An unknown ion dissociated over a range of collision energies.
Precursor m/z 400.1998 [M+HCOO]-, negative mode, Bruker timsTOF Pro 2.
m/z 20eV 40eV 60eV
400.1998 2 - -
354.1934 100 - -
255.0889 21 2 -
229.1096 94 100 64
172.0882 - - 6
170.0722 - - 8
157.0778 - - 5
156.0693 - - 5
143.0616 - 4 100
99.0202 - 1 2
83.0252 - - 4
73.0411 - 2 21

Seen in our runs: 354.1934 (C19H24N5O2-) tops the low-energy scan, 143.0616 (C9H7N2-) tops the high-energy scan.
FRAGMENTS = 354.1934 C19H24N5O2-, 255.0889 C13H11N4O2-, 229.1096 C12H13N4O-, 143.0616 C9H7N2-, 73.0411 C2H5N2O-
FORMULA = C19H25N5O2
SMILES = O=C(CNC(=O)NC1CCCCC1)NCc1ccc(-c2ccn[nH]2)cc1
